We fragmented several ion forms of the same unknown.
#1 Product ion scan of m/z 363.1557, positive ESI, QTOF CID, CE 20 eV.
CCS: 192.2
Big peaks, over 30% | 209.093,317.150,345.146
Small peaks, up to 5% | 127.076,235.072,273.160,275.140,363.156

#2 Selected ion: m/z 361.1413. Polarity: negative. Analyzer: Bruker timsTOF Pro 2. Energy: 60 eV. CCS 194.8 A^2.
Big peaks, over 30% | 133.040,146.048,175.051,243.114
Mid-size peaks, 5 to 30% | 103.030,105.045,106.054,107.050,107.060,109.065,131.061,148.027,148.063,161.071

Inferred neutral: 362.1484 from 363.1557 as [M+H]+; 362.1486 from 361.1413 as [M-H]-
{"formula": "C18H22N2O6", "fragments": "from the [M-H]- precursor, 243.114 C14H15N2O2-, 175.051 C9H7N2O2-, 146.048 C8H6N2O-, 133.040 C7H5N2O-, 107.050 C7H7O-", "smiles": "C1(CC(=O)Nc2ccc(N3CCOC3=O)c(OC)c2)(C(=O)O)CCCC1", "name": "1-({[3-methoxy-4-(2-oxo-1,3-oxazolidin-3-yl)phenyl]carbamoyl}methyl)cyclopentane-1-carboxylic acid"}
